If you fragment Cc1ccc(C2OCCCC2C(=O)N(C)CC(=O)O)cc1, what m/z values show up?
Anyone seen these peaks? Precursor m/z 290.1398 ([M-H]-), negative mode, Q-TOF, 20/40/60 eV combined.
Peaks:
- >30%: 216.1378; 290.1397
- 5-30%: 88.0392; 173.0965
- <5%: 143.0869; 147.0826; 201.0918
